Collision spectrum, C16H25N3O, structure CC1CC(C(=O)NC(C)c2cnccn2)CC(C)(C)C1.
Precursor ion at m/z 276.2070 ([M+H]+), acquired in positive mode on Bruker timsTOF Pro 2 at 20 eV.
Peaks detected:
strong (>30%): 124.0873 125.1330 276.2072
medium (5-30%): 69.0702 83.0857 107.0608 153.1281
weak (<5%): 258.1973
